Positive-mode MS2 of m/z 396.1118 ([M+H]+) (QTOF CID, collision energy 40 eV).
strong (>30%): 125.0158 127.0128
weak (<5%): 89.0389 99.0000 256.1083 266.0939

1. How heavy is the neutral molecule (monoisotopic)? 395.1037
2. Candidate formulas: C21H18ClN3O3 (+2.2 ppm), C16H18ClF4N3O2 (+5.5 ppm), C11H18FN7O6S (+5.6 ppm), C22H21NO2S2 (+8.0 ppm); 163 CHNOPSFCl formulas within 10 ppm
3. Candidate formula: C21H18ClN3O3
4. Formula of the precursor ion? C21H19ClN3O3+
5. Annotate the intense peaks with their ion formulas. 125.0158 C7H6Cl+, 89.0389 C7H5+
6. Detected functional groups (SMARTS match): amide, lactam, benzene ring, aryl chloride
7. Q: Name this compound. N-{1-[(4-chlorophenyl)methyl]-2-oxo-1,2,3,4-tetrahydroquinolin-6-yl}-3-methyl-1,2-oxazole-5-carboxamide
8. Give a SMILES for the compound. Cc1cc(C(=O)Nc2ccc3c(c2)CCC(=O)N3Cc2ccc(Cl)cc2)on1
